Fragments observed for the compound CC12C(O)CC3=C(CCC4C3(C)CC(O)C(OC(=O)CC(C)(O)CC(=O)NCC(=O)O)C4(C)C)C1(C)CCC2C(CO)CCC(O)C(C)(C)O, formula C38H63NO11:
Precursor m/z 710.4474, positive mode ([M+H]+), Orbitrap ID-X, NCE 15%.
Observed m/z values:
202.0714:91[C8H12NO5+] 220.0822:999[C8H14NO6+] 419.3320:54 437.3424:89[C30H45O2+] 455.3526:50[C30H47O3+]
